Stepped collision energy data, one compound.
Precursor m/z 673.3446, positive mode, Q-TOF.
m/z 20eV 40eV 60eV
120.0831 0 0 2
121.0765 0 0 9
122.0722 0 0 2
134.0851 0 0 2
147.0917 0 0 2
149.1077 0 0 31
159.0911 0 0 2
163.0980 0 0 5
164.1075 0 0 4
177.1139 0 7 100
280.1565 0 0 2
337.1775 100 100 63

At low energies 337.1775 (C18H21N6O+) dominates the spectrum; 177.1139 (C9H13N4+) does so at high energies.
adduct	[2M+H]+
fragments	337.1775 C18H21N6O+; 177.1139 C9H13N4+
formula	C18H20N6O
smiles	Cc1cccc(-c2noc(CN3CCn4c(nnc4C4CC4)C3)n2)c1
name	5-({3-cyclopropyl-5H,6H,7H,8H-[1,2,4]triazolo[4,3-a]pyrazin-7-yl}methyl)-3-(3-methylphenyl)-1,2,4-oxadiazole
